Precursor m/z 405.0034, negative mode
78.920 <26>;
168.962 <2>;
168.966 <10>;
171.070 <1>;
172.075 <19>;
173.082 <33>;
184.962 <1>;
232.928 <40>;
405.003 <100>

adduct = [M-H]-
neutral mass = 406.0099
formula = C16H15BrN4O2S
fragments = 232.928 C7H6BrO2S-, 173.082 C9H9N4-, 168.966 C7H6Br-, 78.920 Br-
diagnostic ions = 78.920 = bromide
smiles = Cc1cc(S(=O)(=O)Nc2cc(-c3ccncc3)nn2C)ccc1Br
instrument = Bruker timsTOF Pro 2
collision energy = 40 eV
ccs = 187.2
